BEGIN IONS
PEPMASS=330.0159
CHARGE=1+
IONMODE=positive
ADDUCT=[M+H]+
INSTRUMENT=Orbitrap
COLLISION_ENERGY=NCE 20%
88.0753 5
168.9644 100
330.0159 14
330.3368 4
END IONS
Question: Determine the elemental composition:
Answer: C13H16BrNO2S
Question: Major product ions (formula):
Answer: 168.9644 C7H6Br+; 88.0753 C4H10NO+
Question: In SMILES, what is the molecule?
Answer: O=C(CSCc1ccc(Br)cc1)N1CCOCC1
Question: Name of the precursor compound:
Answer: 4-bromobenzyl 2-(4-morpholinyl)-2-oxoethyl sulfide
